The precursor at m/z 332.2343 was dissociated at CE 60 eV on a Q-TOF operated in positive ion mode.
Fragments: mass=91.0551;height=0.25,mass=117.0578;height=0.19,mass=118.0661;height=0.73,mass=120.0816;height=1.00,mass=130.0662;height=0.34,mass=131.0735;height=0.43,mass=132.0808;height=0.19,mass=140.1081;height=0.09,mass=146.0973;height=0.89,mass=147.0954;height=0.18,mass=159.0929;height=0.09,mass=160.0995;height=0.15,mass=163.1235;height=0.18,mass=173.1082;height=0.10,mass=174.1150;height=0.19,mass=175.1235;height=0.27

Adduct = [M+H]+
Formula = C19H29N3O2
Smiles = CC(C)C(=O)NCc1ccccc1N1CCN(C(=O)C(C)C)CC1
